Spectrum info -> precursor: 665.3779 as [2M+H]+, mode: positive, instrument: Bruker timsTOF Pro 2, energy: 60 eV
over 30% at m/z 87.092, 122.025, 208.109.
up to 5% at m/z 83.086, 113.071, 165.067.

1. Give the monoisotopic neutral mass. 332.1848
2. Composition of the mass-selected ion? C34H49N8O6+
3. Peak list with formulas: 208.109 C10H14N3O2+, 122.025 C6H4NO2+, 87.092 C4H11N2+
4. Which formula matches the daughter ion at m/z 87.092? C4H11N2+
5. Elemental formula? C17H24N4O3
6. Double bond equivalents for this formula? 8
7. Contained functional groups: amide; urea; pyridine; piperazine
8. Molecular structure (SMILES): O=C(NC1CCCCC1)N1CCN(C(=O)c2ccc(O)nc2)CC1
9. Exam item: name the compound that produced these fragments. N-cyclohexyl-4-(6-hydroxypyridine-3-carbonyl)piperazine-1-carboxamide
